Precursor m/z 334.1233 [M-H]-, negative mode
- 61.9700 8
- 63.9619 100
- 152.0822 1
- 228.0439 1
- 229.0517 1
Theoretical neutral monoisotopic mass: 335.1304. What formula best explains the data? C16H21N3O3S. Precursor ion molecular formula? C16H20N3O3S-. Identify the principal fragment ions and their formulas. 63.9619 O2S-, 61.9700 NOS-. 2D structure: C(c1cccc(C)c1)S(=O)(=O)Nc1cnn(C2CCOCC2)c1. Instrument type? Orbitrap ID-X. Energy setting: 60% (normalized).
